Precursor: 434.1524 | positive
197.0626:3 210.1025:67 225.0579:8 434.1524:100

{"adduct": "[M+H]+", "formula": "C24H23N3O3S", "groups": "amide; sulfone; benzene ring; imidazole", "smiles": "Cc1ccc(S(=O)(=O)CCCC(=O)Nc2ccccc2-c2nc3ccccc3[nH]2)cc1", "instrument": "Orbitrap ID-X", "collision_energy": "20% (normalized)"}
